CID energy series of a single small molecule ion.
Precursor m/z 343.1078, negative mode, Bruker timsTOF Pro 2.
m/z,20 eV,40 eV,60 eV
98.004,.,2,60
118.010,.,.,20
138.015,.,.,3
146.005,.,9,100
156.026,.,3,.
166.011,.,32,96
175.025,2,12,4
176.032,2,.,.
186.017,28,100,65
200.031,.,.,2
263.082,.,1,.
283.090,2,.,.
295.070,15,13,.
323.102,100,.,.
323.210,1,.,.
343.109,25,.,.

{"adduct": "[M-H]-", "fragments": "323.102 C16H14F3N2O2-, 295.070 C14H10F3N2O2-, 186.017 C8H3F3NO-, 166.011 C8H2F2NO-, 118.010 C7HFN-", "formula": "C16H16F4N2O2", "smiles": "O=C(Nc1cc(C(F)(F)F)ccc1F)C1CCCN1C(=O)C1CC1"}
